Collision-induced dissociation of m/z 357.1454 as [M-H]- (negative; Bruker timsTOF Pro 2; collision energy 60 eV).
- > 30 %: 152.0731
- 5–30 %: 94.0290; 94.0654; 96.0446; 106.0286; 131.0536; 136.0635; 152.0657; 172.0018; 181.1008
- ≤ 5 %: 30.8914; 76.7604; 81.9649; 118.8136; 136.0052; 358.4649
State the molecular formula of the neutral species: C19H22N2O5
Structure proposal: Cc1cc(C2(NC(=O)CCc3ccc(C(=O)O)cc3)CCOCC2)on1
